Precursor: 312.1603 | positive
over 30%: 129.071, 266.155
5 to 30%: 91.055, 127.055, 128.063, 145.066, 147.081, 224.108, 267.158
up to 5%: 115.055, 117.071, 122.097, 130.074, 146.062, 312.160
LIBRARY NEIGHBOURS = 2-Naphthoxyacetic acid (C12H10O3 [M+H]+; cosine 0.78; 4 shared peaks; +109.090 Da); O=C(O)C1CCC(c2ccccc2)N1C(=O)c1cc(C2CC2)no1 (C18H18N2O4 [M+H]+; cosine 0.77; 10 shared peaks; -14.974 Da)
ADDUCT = [M+H]+
FORMULA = C19H21NO3
PRECURSOR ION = C19H22NO3+
RDBE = 10
NAME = 2-{3-[2-(propan-2-yl)benzamido]phenyl}propanoic acid
SMILES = CC(C)c1ccccc1C(=O)Nc1cccc(C(C)C(=O)O)c1
INSTRUMENT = Bruker timsTOF Pro 2
COLLISION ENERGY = stepped 20/40/60 eV
CCS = 177.3
